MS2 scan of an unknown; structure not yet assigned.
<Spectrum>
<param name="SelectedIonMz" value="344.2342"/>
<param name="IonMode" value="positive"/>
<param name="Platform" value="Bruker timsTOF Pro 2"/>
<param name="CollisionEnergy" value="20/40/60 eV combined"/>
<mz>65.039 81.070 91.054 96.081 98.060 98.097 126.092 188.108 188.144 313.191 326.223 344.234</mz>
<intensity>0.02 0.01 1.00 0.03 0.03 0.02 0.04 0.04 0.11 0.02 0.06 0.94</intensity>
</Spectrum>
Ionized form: [M+H]+. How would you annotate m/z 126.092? C7H12NO+. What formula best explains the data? C20H29N3O2. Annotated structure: CN(CC1CCCCN1Cc1ccccc1)C(=O)C1CCCC(=O)N1. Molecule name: (2R)-N-{[(2R)-1-benzylpiperidin-2-yl]methyl}-N-methyl-6-oxopiperidine-2-carboxamide.
